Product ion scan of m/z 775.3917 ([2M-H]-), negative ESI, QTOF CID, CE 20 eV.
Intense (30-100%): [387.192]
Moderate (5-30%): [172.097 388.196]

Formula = C21H28N2O5
Fragments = 387.192 C21H27N2O5-; 172.097 C8H14NO3-
Rdbe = 9
Groups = carboxylic acid, amide, lactam, benzene ring
Smiles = Cc1ccc(N2CCC(C(=O)N(CCC(=O)O)C3CCOCC3)C2=O)cc1C
